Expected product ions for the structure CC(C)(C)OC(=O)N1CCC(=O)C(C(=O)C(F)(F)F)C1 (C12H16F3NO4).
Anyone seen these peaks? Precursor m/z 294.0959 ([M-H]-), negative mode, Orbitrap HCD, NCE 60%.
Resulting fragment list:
m/z intensidad asignación
123.0055 1.00
41.9980 0.93 CNO-
68.9951 0.57 CF3-
159.0315 0.20
124.0396 0.17
111.0057 0.13
194.0421 0.11
165.0158 0.05
192.0034 0.04
102.9996 0.04 C4HF2O-
57.0340 0.04 C3H5O-
56.0499 0.03 C3H6N-
192.0255 0.03
